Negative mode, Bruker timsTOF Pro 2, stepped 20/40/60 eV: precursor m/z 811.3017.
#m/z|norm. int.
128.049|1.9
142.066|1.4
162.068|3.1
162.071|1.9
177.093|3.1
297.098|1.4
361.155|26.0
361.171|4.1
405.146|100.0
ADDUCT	[2M-H]-
FORMULA	C23H22N2O5
SMILES	COc1cc2c(cc1OC)C(CC(=O)O)N(C(=O)c1cccc3cccnc13)CC2
